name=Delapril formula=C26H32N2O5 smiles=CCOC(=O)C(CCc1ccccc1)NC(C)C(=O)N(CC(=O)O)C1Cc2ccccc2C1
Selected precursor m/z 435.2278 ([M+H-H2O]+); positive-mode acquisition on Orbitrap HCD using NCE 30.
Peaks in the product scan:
91.0537:9 117.0694:100 129.0653:19 245.1281:56
